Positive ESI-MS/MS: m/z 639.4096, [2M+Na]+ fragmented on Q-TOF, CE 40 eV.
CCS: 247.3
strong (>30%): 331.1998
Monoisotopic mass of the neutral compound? 308.2100. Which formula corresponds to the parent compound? C17H28N2O3.
